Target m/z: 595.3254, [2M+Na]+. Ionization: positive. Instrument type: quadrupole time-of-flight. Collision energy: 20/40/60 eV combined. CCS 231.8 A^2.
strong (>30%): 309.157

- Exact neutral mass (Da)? 286.1681
- Identify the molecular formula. C17H22N2O2
- Note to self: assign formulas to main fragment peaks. 309.157 C17H22N2NaO2+
